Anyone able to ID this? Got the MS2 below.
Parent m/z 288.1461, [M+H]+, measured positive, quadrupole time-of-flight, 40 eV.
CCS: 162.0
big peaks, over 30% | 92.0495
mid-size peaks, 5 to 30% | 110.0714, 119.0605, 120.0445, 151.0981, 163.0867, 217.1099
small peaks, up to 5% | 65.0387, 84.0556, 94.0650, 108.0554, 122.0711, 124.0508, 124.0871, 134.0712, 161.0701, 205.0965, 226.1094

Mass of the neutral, [M+H]+ basis: 288.1461 - 1.0073 = 287.1388 Da
Taking C14H17N5O2 from the 19 candidates at 10 ppm (+2.1 ppm error, RDBE 9).
Fragment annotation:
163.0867 C9H11N2O+, loss of C5H7N3O
151.0981 C7H11N4+, loss of C7H7NO2
119.0605 C7H7N2+, loss of C7H11N3O2
110.0714 C5H8N3+, loss of C9H10N2O2
92.0495 C6H6N+, loss of C8H12N4O2
Conclusion: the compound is Cc1cccc(C(=O)N2CCOC(c3nc(C)n[nH]3)C2)n1, formula C14H17N5O2.
